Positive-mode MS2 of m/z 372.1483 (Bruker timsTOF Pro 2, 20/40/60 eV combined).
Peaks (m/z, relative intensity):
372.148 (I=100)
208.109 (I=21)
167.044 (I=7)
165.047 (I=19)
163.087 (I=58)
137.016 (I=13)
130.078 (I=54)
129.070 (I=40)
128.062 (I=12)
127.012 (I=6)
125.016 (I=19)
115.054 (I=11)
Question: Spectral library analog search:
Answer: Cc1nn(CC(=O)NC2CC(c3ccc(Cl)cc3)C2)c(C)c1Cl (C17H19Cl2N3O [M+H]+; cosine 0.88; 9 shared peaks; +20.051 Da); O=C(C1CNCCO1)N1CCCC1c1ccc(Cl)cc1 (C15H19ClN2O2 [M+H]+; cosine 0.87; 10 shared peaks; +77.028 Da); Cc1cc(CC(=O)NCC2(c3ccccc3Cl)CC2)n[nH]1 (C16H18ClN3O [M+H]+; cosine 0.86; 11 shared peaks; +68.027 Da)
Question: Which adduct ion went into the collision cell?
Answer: [M+H]+
Question: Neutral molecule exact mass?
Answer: 371.1401
Question: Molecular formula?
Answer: C20H22ClN3O2
Question: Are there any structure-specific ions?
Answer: 125.016 = chlorobenzyl
Question: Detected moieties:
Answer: amide; benzene ring; pyridine; morpholine; aryl chloride
Question: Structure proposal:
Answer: O=C(NCC1(c2ccccc2Cl)CC1)c1cc(N2CCOCC2)ccn1
